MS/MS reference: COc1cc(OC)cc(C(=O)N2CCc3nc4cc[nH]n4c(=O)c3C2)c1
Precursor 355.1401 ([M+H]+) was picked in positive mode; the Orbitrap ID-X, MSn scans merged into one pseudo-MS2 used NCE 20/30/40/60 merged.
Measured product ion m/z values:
over 30%: [79.0178,107.0127,122.0361 [C7H6O2+],155.0701,165.0546 [C9H9O3+],174.0662 [C9H8N3O+],355.1397 [C18H19N4O4+]]
5 to 30%: [51.0229,53.0385,66.0463,77.0385 [C6H5+],80.0493,92.0256 [C6H4O+],94.0410,95.0491 [C6H7O+],137.0596 [C8H9O2+],139.0752 [C8H11O2+],146.0711 [C8H8N3+],162.0661 [C8H8N3O+],326.1134 [C17H16N3O4+]]
